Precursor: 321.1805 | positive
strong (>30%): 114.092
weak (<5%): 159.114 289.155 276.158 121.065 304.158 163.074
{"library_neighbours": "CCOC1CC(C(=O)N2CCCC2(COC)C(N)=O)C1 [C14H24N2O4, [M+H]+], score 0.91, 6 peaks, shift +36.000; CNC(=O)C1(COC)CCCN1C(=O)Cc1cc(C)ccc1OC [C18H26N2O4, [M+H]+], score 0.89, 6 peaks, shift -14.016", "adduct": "[M+H]+", "candidate_formulas": "C17H24N2O4 (-1.2 ppm), C15H29O5P (-6.4 ppm), C15H23F3N2O2 (+6.4 ppm), C15H21FN6O (-8.9 ppm); 27 CHNOPSFCl formulas within 10 ppm", "formula": "C17H24N2O4", "smiles": "C1CN(C(=O)CCc2ccccc2OC)C(COC)(C(N)=O)C1", "name": "2-(methoxymethyl)-1-[3-(2-methoxyphenyl)propanoyl]pyrrolidine-2-carboxamide", "instrument": "Bruker timsTOF Pro 2", "collision_energy": "20 eV", "ccs": "170.0"}
